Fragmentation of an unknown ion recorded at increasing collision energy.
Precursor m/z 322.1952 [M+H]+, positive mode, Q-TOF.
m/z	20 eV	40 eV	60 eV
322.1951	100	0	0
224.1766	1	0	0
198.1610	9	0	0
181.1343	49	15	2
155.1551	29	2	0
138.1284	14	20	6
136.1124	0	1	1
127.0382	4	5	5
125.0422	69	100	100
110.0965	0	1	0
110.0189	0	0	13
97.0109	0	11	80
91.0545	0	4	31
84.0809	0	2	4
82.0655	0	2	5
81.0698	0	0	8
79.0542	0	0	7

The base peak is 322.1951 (C17H28N3OS+) when the collision energy is low and 125.0422 (C7H9S+) when it is high.
Main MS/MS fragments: 181.1343 C10H17N2O+; 155.1551 C9H19N2+; 138.1284 C9H16N+; 125.0422 C7H9S+; 110.0189 C6H6S+; 97.0109 C5H5S+; 91.0545 C7H7+. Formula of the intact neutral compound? C17H27N3OS. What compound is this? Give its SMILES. C=C(C)CN1CCC(NC(=O)NC(C)c2ccc(C)s2)CC1.
